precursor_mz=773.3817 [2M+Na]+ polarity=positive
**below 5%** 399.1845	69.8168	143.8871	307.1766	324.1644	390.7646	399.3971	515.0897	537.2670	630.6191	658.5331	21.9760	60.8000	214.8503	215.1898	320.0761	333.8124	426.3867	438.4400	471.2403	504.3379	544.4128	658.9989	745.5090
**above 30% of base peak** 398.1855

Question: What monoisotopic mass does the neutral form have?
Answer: 375.1947
Question: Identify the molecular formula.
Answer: C23H25N3O2
Question: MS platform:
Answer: Bruker timsTOF Pro 2
Question: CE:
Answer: 20/40/60 eV combined
Question: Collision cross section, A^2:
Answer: 274.0
